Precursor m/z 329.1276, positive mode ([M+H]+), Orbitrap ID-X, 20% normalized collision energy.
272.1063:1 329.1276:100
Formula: C13H20N4O4S
Smiles: O=S(=O)(CC)N1CC2CN(c3cc(=O)n(C)c(=O)[nH]3)CC2C1
